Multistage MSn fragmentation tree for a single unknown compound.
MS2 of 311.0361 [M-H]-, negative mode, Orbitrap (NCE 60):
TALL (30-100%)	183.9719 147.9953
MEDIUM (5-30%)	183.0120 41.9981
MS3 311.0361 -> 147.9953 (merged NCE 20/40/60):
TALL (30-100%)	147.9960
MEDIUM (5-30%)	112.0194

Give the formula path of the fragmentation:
C14H13Cl2N2O2- -(C6H10ClNO2)-> C8H3ClN-
Formula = C14H14Cl2N2O2
Smiles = CC1(NC(=O)c2cc3c(Cl)c(Cl)ccc3[nH]2)CCOC1
